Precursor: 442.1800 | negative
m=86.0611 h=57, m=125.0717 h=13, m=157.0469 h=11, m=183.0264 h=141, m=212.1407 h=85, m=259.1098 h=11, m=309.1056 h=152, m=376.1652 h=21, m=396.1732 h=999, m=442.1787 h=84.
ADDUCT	[M+HCOO]-
CANDIDATE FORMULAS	C11H27ClF3N7O3 (+0.5 ppm), C19H25F2N3O4 (+1.2 ppm), C22H27ClF3N (+8.5 ppm); 83 CHNOPSFCl formulas within 10 ppm
FORMULA	C19H25F2N3O4
FRAGMENTS	396.1732 C19H24F2N3O4-, 309.1056 C15H15F2N2O3-, 183.0264 C9H5F2O2-
RDBE	8
SMILES	O1CCN(C(=O)NC2CCN(C(=O)Cc3ccc(OC(F)F)cc3)CC2)CC1
INSTRUMENT	Bruker timsTOF Pro 2
COLLISION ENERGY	stepped 20/40/60 eV
CCS	198.0
